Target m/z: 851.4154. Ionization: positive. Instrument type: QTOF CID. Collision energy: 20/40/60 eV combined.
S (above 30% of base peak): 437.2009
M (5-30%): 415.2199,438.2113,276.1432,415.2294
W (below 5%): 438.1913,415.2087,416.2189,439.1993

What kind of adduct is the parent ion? [2M+Na]+. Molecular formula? C24H28F2N2O2. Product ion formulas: 437.2009 C24H28F2N2NaO2+.
